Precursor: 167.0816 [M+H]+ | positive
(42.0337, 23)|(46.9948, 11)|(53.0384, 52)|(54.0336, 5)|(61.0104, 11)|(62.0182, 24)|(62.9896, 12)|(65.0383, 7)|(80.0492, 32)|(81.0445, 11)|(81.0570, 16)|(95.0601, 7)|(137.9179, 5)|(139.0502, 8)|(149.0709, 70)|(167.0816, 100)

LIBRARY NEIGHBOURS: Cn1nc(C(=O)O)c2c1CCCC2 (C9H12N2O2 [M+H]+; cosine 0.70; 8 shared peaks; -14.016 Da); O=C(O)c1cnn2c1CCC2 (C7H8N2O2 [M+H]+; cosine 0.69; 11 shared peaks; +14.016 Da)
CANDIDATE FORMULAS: C8H10N2O2 (+0.6 ppm)
FORMULA: C8H10N2O2
PRECURSOR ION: C8H11N2O2+
NEUTRAL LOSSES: H2O (water) to 149.0709; C2H4 (ethylene) to 139.0502
SMILES: Cn1nc(C(=O)O)cc1C1CC1
NAME: 5-cyclopropyl-1-methyl-1h-pyrazole-3-carboxylic acid
INSTRUMENT: Orbitrap ID-X
COLLISION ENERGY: NCE 45%
